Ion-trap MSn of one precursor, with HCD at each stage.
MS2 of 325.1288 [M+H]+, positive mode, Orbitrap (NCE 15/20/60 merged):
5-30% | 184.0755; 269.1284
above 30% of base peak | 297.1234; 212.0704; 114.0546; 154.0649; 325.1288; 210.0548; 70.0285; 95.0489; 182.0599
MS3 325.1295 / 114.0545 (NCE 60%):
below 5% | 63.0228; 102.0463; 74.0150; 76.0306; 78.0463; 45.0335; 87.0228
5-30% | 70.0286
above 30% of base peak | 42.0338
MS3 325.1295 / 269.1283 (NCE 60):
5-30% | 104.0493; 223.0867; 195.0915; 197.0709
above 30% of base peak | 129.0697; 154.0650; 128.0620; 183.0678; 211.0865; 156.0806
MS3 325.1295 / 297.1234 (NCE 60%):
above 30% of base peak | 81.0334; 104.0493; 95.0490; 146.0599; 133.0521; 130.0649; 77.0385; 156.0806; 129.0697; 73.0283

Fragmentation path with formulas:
C17H17N4O3+, minus C12H9N3O gives C5H8NO2+
C17H17N4O3+, minus CN2O gives C16H17N2O2+
C17H17N4O3+, minus N2 gives C17H17N2O3+
What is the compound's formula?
C17H16N4O3
In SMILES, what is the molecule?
O=C(c1nnn(-c2ccccc2)c1-c1ccco1)N1CCOCC1
